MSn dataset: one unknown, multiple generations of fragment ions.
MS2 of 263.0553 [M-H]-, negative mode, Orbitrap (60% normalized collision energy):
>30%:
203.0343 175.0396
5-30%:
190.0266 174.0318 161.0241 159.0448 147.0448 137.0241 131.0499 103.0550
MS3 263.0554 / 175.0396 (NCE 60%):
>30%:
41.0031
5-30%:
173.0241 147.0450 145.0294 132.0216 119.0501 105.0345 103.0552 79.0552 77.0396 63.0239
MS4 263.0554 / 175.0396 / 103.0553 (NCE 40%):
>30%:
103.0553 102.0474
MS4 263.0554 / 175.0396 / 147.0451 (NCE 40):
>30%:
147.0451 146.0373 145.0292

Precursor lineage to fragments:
C13H11O6-, minus C3H4O3 gives C10H7O3-, minus CO gives C9H7O2-
Formula: C13H12O6
Class: Benzopyrans / 1-benzopyrans
Np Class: Polyketides > Chromanes
Smiles: C1(C)(O)Cc2oc3cc(O)c(O)cc3c(=O)c2CO1
Name: Penialidin F
